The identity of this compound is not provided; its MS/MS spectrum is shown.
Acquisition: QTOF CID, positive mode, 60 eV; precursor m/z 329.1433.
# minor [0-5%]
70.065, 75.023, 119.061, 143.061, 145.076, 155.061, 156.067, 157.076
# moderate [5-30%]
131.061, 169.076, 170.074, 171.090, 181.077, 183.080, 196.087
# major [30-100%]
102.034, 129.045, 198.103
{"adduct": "[M+H]+", "formula": "C17H20N4OS", "smiles": "c1ccc2nc(N3CCCC3C(=O)N3CCSCC3)cnc2c1"}
